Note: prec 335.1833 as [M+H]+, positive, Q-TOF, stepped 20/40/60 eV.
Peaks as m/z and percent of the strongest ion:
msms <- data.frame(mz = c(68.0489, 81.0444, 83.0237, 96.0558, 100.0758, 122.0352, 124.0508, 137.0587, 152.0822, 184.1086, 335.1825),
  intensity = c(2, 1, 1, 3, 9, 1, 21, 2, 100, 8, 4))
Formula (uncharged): C15H22N6O3. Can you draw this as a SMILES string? CCc1cc(NC(=O)N2CC(OC)CC2c2nc(C)no2)n(C)n1.
